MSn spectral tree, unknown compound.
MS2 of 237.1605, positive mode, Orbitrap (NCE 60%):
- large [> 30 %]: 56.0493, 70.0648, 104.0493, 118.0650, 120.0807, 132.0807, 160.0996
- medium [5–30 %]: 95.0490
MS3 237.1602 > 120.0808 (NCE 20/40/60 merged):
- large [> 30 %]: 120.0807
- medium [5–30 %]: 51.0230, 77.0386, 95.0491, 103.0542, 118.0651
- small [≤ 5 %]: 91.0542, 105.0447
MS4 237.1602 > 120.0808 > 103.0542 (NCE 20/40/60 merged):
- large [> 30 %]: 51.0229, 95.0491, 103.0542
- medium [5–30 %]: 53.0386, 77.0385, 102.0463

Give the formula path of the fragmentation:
C13H21N2O2+ -(C5H11NO2)-> C8H10N+ -(H3N)-> C8H7+
Question: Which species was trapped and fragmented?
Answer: [M+H]+
Question: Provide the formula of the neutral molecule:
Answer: C13H20N2O2
Question: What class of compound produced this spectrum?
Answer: Diazinanes / Piperazines
Question: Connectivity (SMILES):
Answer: OCC(O)CN1CCN(c2ccccc2)CC1
